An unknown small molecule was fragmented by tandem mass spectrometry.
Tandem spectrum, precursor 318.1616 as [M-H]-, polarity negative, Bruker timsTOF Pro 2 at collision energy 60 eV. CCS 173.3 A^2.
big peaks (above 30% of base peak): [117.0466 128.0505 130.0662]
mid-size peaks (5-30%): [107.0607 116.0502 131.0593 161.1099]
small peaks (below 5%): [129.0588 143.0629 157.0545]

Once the [M-H]- adduct is accounted for, M = 318.1616 + 1.0073 = 319.1689 Da.
formula_candidates=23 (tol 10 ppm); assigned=C20H21N3O; error=+1.3 ppm; rdbe=12
Annotated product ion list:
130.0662 C9H8N-, loss of C11H12N2O
128.0505 C9H6N-, loss of C11H14N2O
117.0466 C7H5N2-, loss of C13H15NO
116.0502 C8H6N-, loss of C12H14N2O
107.0607 C6H7N2-, loss of C14H13NO
Annotation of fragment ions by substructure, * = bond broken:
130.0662 *Cc1c[nH]c2ccccc12
128.0505 *Cc1c[nH]c2ccccc12
116.0502 *c1c[nH]c2ccccc12
Hence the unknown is O=C(Cc1c[nH]c2ccccc12)Nc1ccccc1N1CCCC1, corresponding to C20H21N3O.
